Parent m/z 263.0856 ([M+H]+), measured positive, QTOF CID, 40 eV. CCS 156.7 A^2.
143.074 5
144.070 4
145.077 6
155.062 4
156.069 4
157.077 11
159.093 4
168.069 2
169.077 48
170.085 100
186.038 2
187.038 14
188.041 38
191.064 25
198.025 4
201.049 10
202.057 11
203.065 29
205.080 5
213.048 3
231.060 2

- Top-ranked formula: C13H14N2O2S
- Identify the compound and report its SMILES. COCC(=O)Nc1cccnc1-c1csc(C)c1
